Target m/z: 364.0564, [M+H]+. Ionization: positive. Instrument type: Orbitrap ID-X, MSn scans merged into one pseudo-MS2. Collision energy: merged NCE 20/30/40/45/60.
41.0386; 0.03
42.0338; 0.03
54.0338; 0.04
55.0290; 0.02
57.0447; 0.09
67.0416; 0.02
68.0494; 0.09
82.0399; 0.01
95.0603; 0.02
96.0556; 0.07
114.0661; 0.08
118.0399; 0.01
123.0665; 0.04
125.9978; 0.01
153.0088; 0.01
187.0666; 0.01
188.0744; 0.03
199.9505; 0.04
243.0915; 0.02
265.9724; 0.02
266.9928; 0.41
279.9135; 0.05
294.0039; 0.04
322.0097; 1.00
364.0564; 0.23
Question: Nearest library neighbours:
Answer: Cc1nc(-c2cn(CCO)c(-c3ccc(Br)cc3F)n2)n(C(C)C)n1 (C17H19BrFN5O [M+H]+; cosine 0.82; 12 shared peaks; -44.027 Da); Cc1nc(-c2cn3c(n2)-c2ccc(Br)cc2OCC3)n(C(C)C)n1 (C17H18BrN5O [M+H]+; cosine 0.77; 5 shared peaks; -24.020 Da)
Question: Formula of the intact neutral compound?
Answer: C15H15BrFN5
Question: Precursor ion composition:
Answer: C15H16BrFN5+
Question: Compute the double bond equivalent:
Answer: 10
Question: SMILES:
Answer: Cc1nc(-c2cnc(-c3ccc(Br)cc3F)[nH]2)n(C(C)C)n1
